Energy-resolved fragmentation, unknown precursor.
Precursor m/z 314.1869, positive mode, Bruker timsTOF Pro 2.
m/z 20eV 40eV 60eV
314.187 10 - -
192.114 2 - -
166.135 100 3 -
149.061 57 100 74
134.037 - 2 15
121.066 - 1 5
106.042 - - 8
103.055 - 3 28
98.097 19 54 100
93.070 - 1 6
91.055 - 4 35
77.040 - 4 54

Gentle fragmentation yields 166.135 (C9H16N3+) as the main ion, while stronger fragmentation makes 98.097 (C6H12N+) the main ion.
adduct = [M+H]+
fragments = 166.135 C9H16N3+, 149.061 C9H9O2+, 103.055 C8H7+, 98.097 C6H12N+, 91.055 C7H7+, 77.040 C6H5+
formula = C18H23N3O2
smiles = CCc1ccc(C(=O)N2CCC(Cn3cccn3)CC2)c(O)c1
